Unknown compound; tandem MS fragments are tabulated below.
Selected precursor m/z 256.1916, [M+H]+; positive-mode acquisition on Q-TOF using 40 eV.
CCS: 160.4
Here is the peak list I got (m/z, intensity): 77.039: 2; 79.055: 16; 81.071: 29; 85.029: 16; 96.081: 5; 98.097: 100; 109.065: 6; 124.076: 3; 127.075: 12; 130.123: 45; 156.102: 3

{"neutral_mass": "255.1834", "precursor_ion": "C14H26NO3+", "fragments": "130.123 C7H16NO+, 98.097 C6H12N+, 81.071 C6H9+", "formula": "C14H25NO3", "rdbe": "3", "groups": "amide, methoxy, piperidine", "smiles": "COCC1CCN(C(=O)CCC2CCCO2)CC1"}
